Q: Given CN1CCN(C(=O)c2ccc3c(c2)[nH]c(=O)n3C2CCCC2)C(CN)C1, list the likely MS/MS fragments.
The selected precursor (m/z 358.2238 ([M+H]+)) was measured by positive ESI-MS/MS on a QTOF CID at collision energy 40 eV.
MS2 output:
over 30% at m/z 229.097, 161.035.
5 to 30% at m/z 340.213, 272.151, 113.107.
up to 5% at m/z 341.198, 133.041.
Ion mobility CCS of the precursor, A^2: 197.4
